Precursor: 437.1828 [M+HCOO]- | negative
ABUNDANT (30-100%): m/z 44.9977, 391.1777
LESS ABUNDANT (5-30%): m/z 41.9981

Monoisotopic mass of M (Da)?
392.1848
Molecular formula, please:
C22H24N4O3
Fragmentation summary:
391.1777 C22H23N4O3-; 41.9981 CNO-
Connectivity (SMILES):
CN(Cc1ccc(C(=O)NC2CC2)cc1)C(=O)c1cccc(N2CCNC2=O)c1
MS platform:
Orbitrap ID-X
CE:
merged NCE 15/20/60
